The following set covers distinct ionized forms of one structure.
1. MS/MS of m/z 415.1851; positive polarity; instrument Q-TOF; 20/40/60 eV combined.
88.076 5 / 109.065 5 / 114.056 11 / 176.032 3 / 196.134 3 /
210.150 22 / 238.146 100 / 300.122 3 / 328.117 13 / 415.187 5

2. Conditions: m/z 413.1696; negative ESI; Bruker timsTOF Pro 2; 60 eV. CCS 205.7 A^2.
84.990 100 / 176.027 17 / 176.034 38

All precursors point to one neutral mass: 414.1778 from 415.1851 as [M+H]+, 414.1769 from 413.1696 as [M-H]-.
Formula: C20H25F3N2O4
Fragments: from the [M+H]+ precursor, 328.117 C16H17F3NO3+; 300.122 C17H18NO4+; 114.056 C5H8NO2+; 109.065 C7H9O+; 88.076 C4H10NO+
Smiles: O=C(CC1(CC(=O)N2CCOCC2)CCCC1)Nc1ccc(OC(F)(F)F)cc1
Name: 2-{1-[2-(morpholin-4-yl)-2-oxoethyl]cyclopentyl}-N-[4-(trifluoromethoxy)phenyl]acetamide
